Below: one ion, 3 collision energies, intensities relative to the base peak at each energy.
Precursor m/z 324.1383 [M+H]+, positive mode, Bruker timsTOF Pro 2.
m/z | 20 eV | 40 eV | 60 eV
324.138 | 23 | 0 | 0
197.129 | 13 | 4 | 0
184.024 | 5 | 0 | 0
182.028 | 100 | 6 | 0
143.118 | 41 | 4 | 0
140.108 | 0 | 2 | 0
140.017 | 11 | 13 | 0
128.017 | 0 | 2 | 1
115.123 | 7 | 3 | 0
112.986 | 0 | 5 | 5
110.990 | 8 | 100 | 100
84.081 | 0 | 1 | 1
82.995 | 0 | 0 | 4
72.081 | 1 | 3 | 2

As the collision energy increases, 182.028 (C8H8NO2S+) gives way to 110.990 (C5H3OS+) as the dominant ion.
Formula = C15H21N3O3S
Smiles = O=C1CN(C(=O)CCNC(=O)c2cccs2)CCCN1CC
